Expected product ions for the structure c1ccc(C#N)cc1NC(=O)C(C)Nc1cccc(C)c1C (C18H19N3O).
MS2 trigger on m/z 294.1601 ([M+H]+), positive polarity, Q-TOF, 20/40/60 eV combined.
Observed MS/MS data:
peaks = [(77.0388, 0.041), (105.0702, 0.067), (106.0654, 0.086), (118.0653, 0.065), (121.0887, 0.092), (132.0812, 0.062), (133.0886, 0.094), (148.1124, 1.000)]
CCS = 179.4
